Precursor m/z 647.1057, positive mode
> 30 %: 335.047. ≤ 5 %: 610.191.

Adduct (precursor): [2M+Na]+
Best-fit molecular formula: C13H13FN2O4S
MS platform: Bruker timsTOF Pro 2
CE: stepped 20/40/60 eV
Collision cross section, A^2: 230.8
